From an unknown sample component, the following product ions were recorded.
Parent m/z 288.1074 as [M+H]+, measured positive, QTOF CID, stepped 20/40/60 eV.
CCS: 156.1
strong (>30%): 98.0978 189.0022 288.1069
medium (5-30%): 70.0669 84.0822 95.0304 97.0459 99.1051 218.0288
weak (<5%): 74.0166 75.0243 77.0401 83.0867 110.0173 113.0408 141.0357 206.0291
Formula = C13H18FNO3S
Name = 1-(5-fluoro-2-methoxybenzenesulfonyl)azepane
Smiles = COc1ccc(F)cc1S(=O)(=O)N1CCCCCC1
